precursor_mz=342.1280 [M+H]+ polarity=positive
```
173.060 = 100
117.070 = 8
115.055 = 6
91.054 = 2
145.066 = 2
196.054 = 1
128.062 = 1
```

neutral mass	341.1198
formula	C18H19N3O2S
smiles	Cc1c(C(=O)N2CCN(c3nccs3)CC2)oc2c(C)cccc12
instrument	Bruker timsTOF Pro 2
collision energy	40 eV
ccs	184.4
